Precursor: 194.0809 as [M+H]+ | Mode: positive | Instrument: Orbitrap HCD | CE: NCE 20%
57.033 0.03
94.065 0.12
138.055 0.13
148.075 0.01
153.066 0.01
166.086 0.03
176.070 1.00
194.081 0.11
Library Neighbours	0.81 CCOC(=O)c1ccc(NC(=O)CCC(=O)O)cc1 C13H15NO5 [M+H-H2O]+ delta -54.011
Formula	C10H11NO3
Neutral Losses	H2O (water) to 176.070
Smiles	CCC(=O)Nc1cccc(C(=O)O)c1
